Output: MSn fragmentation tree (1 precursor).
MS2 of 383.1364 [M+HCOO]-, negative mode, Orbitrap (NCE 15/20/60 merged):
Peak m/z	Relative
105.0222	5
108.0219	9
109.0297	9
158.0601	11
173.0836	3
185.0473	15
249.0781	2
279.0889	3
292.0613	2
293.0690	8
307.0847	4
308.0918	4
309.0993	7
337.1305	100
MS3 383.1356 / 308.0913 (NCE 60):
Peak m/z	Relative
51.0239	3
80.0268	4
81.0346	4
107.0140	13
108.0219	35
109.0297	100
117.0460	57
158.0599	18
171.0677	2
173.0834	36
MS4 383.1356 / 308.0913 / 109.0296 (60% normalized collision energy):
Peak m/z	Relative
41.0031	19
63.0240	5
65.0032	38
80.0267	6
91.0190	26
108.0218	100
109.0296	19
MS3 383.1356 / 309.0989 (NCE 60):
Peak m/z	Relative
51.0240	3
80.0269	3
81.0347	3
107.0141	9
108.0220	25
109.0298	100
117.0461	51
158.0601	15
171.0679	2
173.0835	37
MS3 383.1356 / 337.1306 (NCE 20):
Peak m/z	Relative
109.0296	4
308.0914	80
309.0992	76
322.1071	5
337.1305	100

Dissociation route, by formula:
C19H19N4O5-, minus C3H6O2 gives C16H13N4O3-
C19H19N4O5-, minus CH2O2 gives C18H17N4O3-
Q: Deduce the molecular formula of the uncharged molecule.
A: C18H18N4O3
Q: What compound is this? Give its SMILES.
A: c1(OC)cc(C(=O)Nc2cccc(-c3ncn[nH]3)c2)ccc1OCC
